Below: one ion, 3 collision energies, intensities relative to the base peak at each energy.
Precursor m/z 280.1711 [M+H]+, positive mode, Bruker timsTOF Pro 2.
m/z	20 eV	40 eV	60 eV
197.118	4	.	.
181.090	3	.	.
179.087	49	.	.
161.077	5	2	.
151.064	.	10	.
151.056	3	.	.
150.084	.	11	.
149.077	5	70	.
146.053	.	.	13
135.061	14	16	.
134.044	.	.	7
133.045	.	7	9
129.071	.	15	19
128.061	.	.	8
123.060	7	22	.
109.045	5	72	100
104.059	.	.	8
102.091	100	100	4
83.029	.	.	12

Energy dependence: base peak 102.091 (C5H12NO+) at low CE -> 109.045 (C7H6F+) at high CE.
Q: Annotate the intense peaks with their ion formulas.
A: 179.087 C11H12FO+, 149.077 C10H10F+, 146.053 C10H7F+, 135.061 C9H8F+, 123.060 C8H8F+, 109.045 C7H6F+, 102.091 C5H12NO+
Q: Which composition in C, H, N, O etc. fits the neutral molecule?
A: C16H22FNO2
Q: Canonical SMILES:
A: CC(C)CC(=O)NC1(c2cccc(F)c2)CCOCC1
